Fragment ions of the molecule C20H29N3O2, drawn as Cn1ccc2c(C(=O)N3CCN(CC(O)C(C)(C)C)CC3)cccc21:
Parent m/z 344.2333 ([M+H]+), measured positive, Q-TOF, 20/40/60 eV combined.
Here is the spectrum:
77.039:5[C6H5+] 99.092:2[C5H11N2+] 103.055:11 128.050:3[C9H6N+] 130.066:58[C9H8N+] 158.061:100[C10H8NO+] 344.234:37[C20H30N3O2+]
Collision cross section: 193.4
